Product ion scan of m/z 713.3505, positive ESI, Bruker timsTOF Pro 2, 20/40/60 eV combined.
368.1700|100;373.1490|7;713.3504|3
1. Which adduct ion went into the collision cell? [2M+Na]+
2. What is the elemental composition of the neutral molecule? C17H23N5O3
3. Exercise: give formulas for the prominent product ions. 368.1700 C17H23N5NaO3+
